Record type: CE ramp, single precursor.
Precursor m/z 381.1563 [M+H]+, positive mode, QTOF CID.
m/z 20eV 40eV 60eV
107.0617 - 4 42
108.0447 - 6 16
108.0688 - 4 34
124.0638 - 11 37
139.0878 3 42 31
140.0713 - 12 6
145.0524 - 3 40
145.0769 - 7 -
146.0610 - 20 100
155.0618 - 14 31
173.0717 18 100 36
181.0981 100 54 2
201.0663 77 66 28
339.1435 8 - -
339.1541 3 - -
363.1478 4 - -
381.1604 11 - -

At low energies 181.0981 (C9H13N2O2+) dominates the spectrum; 146.0610 (C9H8NO+) does so at high energies.
Fragments: 201.0663 C11H9N2O2+, 181.0981 C9H13N2O2+, 173.0717 C10H9N2O+, 155.0618 C10H7N2+, 146.0610 C9H8NO+, 139.0878 C7H11N2O+, 108.0688 C6H8N2+, 107.0617 C6H7N2+
Formula: C20H20N4O4
Smiles: COc1ccc(NC(C)=O)cc1NC(=O)Cc1nn(C)c(=O)c2ccccc12
